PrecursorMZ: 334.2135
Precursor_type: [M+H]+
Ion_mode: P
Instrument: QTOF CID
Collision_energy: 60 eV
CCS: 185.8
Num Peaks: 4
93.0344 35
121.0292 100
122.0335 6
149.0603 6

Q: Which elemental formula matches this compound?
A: C18H27N3O3
Q: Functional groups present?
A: amide; urea; benzene ring; piperidine
Q: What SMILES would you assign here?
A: O=C(NC1CCN(C(=O)c2ccc(OCC)cc2)CC1)N(C)CC
